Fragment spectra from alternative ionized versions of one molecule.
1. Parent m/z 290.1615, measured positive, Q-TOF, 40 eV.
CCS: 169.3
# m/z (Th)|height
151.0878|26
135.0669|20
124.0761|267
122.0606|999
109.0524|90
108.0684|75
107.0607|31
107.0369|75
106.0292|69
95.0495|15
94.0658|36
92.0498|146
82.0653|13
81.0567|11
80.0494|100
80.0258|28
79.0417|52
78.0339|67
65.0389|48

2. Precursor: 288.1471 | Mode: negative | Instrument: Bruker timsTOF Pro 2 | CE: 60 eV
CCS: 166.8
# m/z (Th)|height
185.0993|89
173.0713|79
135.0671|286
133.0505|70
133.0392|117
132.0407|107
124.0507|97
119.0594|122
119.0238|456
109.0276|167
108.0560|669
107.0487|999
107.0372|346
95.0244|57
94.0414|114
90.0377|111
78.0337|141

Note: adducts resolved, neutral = 289.1542 from 290.1615 as [M+H]+; 289.1544 from 288.1471 as [M-H]-.
FORMULA: C14H19N5O2
FRAGMENTS: from the [M+H]+ precursor, 124.0761 C7H10NO+; 122.0606 C7H8NO+; 109.0524 C4H5N4+; 92.0498 C6H6N+; 80.0494 C5H6N+
SMILES: COc1cncc(CN2CC(OC)C(c3c[nH]nn3)C2)c1
